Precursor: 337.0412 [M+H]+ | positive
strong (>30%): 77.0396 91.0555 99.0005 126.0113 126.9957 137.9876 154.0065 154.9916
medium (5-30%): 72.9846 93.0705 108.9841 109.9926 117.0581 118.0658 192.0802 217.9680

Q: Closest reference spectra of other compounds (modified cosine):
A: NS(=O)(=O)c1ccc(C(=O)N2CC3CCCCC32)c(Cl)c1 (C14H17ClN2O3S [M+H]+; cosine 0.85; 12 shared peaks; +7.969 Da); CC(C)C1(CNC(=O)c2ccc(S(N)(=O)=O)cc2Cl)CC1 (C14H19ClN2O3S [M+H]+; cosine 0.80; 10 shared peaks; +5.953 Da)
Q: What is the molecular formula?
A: C15H13ClN2O3S
Q: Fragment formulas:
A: 154.0065 C7H5ClNO+; 126.0113 C6H5ClN+; 108.9841 C6H2Cl+; 91.0555 C7H7+; 77.0396 C6H5+
Q: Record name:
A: 3-chloro-4-(2,3-dihydro-1H-isoindole-2-carbonyl)benzene-1-sulfonamide
Q: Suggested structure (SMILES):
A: c1cc(S(N)(=O)=O)cc(Cl)c1C(=O)N1Cc2ccccc2C1
Q: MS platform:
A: Bruker timsTOF Pro 2
Q: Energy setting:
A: 60 eV
Q: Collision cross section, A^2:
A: 179.0
